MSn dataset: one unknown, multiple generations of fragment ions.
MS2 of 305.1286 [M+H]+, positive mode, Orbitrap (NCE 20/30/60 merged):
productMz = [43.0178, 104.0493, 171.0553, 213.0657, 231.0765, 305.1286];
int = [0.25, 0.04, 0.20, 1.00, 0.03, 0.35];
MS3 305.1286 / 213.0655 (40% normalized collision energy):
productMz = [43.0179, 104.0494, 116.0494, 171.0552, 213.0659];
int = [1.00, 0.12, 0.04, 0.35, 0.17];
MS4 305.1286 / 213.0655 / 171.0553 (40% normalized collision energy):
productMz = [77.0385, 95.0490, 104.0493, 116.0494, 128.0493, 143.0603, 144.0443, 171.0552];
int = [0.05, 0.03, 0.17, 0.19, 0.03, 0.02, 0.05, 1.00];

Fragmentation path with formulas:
C19H17N2O2+, minus C7H8 gives C12H9N2O2+, minus C2H2O gives C10H7N2O+
FORMULA	C19H16N2O2
SMILES	CC(=O)c1nn(-c2ccccc2)cc1C(=O)c1ccc(C)cc1
